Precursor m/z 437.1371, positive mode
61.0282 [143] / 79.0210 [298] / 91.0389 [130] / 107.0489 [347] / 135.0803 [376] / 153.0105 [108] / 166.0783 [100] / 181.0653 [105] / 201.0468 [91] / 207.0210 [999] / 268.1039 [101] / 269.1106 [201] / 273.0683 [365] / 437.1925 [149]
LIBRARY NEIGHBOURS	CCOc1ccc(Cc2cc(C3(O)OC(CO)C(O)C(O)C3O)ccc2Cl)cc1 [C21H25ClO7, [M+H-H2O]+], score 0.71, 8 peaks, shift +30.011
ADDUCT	[M+H]+
FORMULA	C22H25ClO7
FRAGMENTS	273.0683 C16H14ClO2+; 207.0210 C11H8ClO2+; 135.0803 C9H11O+; 107.0489 C7H7O+; 61.0282 C2H5O2+
DIAGNOSTIC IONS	107.0489 = hydroxybenzyl
CLASS	Benzenoids > Benzene and substituted derivatives > Diphenylmethanes
SMILES	CCOc1ccc(Cc2cc(C34OCC(CO)(O3)C(O)C(O)C4O)ccc2Cl)cc1
NAME	Ertugliflozin
INSTRUMENT	Orbitrap ID-X
COLLISION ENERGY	stepped or merged NCE 20/45/60
